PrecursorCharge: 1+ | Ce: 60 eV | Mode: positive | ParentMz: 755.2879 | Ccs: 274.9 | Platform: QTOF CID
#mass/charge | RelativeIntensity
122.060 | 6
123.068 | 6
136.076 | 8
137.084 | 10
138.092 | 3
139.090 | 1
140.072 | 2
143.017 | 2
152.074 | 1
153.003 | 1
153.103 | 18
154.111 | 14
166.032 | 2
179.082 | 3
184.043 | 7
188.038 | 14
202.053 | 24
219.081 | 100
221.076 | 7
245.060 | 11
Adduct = [2M+H]+
Formula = C18H23N3O4S
Smiles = CNC(=O)C1CCS(=O)(=O)C12CN(C(=O)NC1Cc3ccccc3C1)C2
